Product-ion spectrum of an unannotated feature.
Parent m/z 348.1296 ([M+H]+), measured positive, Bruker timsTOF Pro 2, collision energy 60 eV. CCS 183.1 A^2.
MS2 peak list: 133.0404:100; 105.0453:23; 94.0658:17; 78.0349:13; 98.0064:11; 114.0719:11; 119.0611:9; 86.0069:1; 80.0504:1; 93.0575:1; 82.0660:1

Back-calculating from [M+H]+, 348.1296 - 1.0073 yields a neutral mass of 347.1223 Da.
Accurate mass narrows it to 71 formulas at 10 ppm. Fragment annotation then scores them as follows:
C13H19F2N5O2S -1.2 ppm, 100%
C16H18FN5OS +2.1 ppm, 100%
C14H23FN3O2PS -2.7 ppm, 100%
C15H23ClFN3OS -3.2 ppm, 100%
C13H16F3N5O3 +5.2 ppm, 100%
Fragment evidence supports C16H18FN5OS and C13H16F3N5O3 equally; accepted formula C16H18FN5OS at +2.1 ppm with RDBE 10.
Taking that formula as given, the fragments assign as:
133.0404 C7H5N2O+, loss of C9H14FN3S
114.0719 C6H9FN+, loss of C10H10N4OS
105.0453 C6H5N2+, loss of C10H14FN3OS
98.0064 C4H4NS+, loss of C12H15FN4O
Fragment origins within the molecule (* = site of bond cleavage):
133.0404 *C(=O)c1cc(C#N)cn1C
114.0719 *CC1CC(F)CN1C*
105.0453 *c1cc(C#N)cn1C
98.0064 *Cc1nccs1
The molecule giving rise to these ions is Cn1cc(C#N)cc1C(=O)NCC1CC(F)CN1Cc1nccs1 (C16H18FN5OS).
